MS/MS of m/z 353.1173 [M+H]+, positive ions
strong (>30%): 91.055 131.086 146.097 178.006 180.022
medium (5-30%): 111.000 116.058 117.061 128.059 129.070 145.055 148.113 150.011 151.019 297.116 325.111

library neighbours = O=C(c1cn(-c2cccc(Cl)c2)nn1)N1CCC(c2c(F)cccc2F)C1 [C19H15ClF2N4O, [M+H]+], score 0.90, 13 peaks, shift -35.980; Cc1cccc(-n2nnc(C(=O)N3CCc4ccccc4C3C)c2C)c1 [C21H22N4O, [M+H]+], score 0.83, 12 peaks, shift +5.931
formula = C19H17ClN4O
fragments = 146.097 C10H12N+, 131.086 C10H11+, 91.055 C7H7+
rdbe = 13
groups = amide; benzene ring; pyrrolidine; aryl chloride
smiles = O=C(c1cn(-c2cccc(Cl)c2)nn1)N1CCC(c2ccccc2)C1
name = 1-(3-chlorophenyl)-4-(3-phenylpyrrolidine-1-carbonyl)-1H-1,2,3-triazole
instrument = Bruker timsTOF Pro 2
collision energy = 20/40/60 eV combined
ccs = 188.6
